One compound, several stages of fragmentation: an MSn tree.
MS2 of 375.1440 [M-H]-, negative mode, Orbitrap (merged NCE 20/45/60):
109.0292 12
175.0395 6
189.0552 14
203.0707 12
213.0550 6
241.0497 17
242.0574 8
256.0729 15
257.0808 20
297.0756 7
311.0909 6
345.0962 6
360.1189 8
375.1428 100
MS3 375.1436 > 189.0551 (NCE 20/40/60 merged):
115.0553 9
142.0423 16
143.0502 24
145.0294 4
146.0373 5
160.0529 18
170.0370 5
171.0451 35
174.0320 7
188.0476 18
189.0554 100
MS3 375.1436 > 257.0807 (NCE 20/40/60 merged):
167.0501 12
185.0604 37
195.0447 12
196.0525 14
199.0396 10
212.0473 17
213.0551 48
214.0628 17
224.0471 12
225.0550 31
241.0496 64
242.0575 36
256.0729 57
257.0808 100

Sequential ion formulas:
C20H23O7- -(C9H14O4)-> C11H9O3-
C20H23O7- -(C5H10O3)-> C15H13O4-
1. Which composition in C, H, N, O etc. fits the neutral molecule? C20H24O7
2. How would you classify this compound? Lignans, neolignans and related compounds > Aryltetralin lignans > 9,9p-dihydroxyaryltetralin lignans
3. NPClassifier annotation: Shikimates and Phenylpropanoids / Lignans
4. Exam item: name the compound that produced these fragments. Cycloolivil
5. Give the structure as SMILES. COc1cc(C2c3cc(O)c(OC)cc3CC(O)(CO)C2CO)ccc1O
6. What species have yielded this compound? Cerbera manghas, Olea capensis, among others
